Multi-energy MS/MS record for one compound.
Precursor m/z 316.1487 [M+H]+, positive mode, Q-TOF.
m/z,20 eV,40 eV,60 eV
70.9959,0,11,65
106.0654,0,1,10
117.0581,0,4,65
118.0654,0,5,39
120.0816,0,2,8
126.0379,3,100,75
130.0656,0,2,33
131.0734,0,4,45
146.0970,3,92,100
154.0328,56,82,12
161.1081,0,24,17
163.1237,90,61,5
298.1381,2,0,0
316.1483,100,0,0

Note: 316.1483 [C17H22N3OS+] is the top peak at low CE, replaced by 146.0970 [C10H12N+] once the energy is high.
Question: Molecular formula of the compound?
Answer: C17H21N3OS
Question: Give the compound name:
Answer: 2-(2-ethyl-1,3-thiazol-4-yl)-1-[4-(pyridin-2-yl)piperidin-1-yl]ethan-1-one
Question: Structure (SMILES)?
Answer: CCc1nc(CC(=O)N2CCC(c3ccccn3)CC2)cs1
